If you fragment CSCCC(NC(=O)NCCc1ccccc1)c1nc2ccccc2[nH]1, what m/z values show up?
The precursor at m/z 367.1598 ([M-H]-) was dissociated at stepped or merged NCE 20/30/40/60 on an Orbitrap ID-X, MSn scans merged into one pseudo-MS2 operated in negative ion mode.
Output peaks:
strong (>30%): 46.9959 [CH3S-] 220.0913 [C11H14N3S-]
medium (5-30%): 117.0459 [C7H5N2-]
weak (<5%): 172.0879 [C10H10N3-]
